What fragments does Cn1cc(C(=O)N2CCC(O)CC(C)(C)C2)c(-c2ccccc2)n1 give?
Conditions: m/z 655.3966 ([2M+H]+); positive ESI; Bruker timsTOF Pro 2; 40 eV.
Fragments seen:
121.064[20] C8H9O+ | 126.128[66] C8H16N+ | 185.071[423] C11H9N2O+ | 310.195[29] | 326.185[84] C19H24N3O2+ | 328.202[999] C19H26N3O2+
CCS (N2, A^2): 254.7
